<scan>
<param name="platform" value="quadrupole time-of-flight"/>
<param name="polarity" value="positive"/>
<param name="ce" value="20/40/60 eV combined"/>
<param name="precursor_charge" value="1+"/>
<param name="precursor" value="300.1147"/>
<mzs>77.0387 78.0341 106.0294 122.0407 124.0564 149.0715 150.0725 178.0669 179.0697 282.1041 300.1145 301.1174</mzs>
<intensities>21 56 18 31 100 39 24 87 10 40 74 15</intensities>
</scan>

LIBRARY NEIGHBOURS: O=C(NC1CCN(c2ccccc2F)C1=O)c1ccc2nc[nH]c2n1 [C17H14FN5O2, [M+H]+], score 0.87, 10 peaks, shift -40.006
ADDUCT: [M+H]+
FORMULA: C16H14FN3O2
SMILES: c1cccc(F)c1N1CCC(NC(=O)c2ccccn2)C1=O
NAME: N-[1-(2-fluorophenyl)-2-oxopyrrolidin-3-yl]pyridine-2-carboxamide
